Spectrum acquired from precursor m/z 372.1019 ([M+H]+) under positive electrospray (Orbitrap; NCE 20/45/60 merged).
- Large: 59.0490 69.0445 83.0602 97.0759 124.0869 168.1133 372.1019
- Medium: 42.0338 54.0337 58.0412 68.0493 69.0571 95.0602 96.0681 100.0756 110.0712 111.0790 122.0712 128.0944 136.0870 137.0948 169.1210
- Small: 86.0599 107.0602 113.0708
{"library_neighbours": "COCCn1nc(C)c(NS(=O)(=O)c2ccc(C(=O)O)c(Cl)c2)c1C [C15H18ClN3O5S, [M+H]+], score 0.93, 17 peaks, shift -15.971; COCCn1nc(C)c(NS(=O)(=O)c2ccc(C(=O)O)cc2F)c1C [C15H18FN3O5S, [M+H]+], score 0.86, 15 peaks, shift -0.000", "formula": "C15H18FN3O5S", "fragments": "169.1210 C8H15N3O+, 168.1133 C8H14N3O+, 124.0869 C6H10N3+, 122.0712 C6H8N3+, 97.0759 C5H9N2+, 96.0681 C5H8N2+, 95.0602 C5H7N2+, 59.0490 C3H7O+", "groups": "carboxylic acid; methoxy; sulfonamide; benzene ring; pyrazole; aryl fluoride", "smiles": "COCCn1nc(C)c(NS(=O)(=O)c2ccc(C(=O)O)c(F)c2)c1C"}
